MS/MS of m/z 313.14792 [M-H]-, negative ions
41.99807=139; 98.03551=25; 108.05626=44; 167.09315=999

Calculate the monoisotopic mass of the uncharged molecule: 314.1554
Candidate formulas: C14H20F2N4O2 (-0.8 ppm), C17H19FN4O (+2.9 ppm), C17H22N4S (-4.2 ppm), C11H21F3N4O3 (-4.4 ppm); 17 CHNOPSFCl formulas within 5 ppm
Assigned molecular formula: C14H20F2N4O2
Formula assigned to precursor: C14H19F2N4O2-
Determine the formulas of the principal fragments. 167.09315 C7H11N4O-, 108.05626 C5H6N3-, 41.99807 CNO-
Which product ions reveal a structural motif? 41.99807 = cyanate
Substructure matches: amide; piperidine
2D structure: O=C(C1CCC(F)(F)CC1)N1CCCC(c2nc(=O)[nH][nH]2)C1
Identity: 5-[1-(4,4-difluorocyclohexanecarbonyl)piperidin-3-yl]-2,3-dihydro-1H-1,2,4-triazol-3-one
Instrument: Orbitrap ID-X
CE: NCE 60%
